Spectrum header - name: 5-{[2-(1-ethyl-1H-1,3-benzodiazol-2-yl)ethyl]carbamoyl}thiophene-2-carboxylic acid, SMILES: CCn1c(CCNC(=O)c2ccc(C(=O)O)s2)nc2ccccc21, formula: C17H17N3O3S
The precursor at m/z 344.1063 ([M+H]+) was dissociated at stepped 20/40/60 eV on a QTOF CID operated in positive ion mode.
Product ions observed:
mz <- c(173.108, 344.107, 145.076, 92.049, 158.084, 132.068, 154.980, 157.076, 110.990, 119.061, 131.061)
intensity <- c(999, 623, 408, 79, 74, 55, 54, 27, 25, 21, 21)
ion <- c("C11H13N2+", "C17H18N3O3S+", "C9H9N2+", NA, "C10H10N2+", "C8H8N2+", "C6H3O3S+", "C10H9N2+", "C5H3OS+", "C7H7N2+", "C8H7N2+")
